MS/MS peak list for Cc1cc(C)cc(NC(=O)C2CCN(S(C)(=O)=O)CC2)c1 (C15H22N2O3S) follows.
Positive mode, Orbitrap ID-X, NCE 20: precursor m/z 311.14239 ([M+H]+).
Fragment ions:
peak|MZ|INTENSITY (%)
1|108.01142|3
2|122.09640|31
3|162.05838|100
4|190.05330|34
5|202.08974|2
6|208.06400|11
7|311.14270|13
